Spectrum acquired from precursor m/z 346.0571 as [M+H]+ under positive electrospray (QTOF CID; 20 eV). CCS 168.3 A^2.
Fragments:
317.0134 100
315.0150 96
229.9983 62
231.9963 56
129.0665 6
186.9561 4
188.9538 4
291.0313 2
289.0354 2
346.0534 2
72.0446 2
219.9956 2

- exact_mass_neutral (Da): 345.0488
- Which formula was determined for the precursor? C13H18BrFN3O2+
- Assign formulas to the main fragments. 315.0150 C12H13BrFN2O2+, 229.9983 C9H10BrFN+, 129.0665 C5H9N2O2+
- Interpret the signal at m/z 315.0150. C12H13BrFN2O2+
- Which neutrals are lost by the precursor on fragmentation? CH5N (methylamine) to 315.0150
- Anyone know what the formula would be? C13H17BrFN3O2
- Ring/double-bond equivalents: 6
- Moieties: amide; imide; tertiary amine; urea; benzene ring; aryl fluoride; aryl bromide
- Molecular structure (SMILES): CNC(=O)NC(=O)CCN(C)Cc1cc(Br)ccc1F
